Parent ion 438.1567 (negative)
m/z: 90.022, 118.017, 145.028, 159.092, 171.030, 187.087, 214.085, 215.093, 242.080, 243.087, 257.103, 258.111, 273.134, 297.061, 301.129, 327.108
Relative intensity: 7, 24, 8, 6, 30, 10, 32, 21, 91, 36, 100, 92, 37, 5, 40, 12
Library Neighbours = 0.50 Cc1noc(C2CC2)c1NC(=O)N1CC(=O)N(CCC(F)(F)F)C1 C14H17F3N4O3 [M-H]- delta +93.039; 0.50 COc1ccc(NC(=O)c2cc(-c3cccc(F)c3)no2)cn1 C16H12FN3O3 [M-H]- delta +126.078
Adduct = [M-H]-
Candidate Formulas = C25H21N5O3 (-1.1 ppm), C19H32Cl2FN3OS (+2.9 ppm), C22H22FN5O4 (-3.7 ppm), C12H26ClF4N9S (-3.8 ppm); 89 CHNOPSFCl formulas within 5 ppm
Formula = C22H22FN5O4
Fragments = 301.129 C15H17N4O3-; 273.134 C14H17N4O2-; 258.111 C13H14N4O2-; 257.103 C13H13N4O2-; 242.080 C12H10N4O2-
Groups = amide, methoxy, benzene ring, pyrimidine, aryl fluoride
Smiles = CCCc1nc2c3cc(OC)c(OC)cc3n(CC(=O)Nc3ccc(F)cc3)c(=O)n2n1
Instrument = Orbitrap ID-X, MSn scans merged into one pseudo-MS2
Collision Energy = merged NCE 20/30/40/60
